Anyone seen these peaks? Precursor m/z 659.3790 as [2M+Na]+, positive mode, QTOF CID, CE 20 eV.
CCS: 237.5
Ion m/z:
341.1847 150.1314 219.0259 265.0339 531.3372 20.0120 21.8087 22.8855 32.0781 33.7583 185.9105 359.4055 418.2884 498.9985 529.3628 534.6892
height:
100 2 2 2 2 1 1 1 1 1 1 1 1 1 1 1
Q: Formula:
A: C18H26N2O3
Q: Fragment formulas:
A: 341.1847 C18H26N2NaO3+
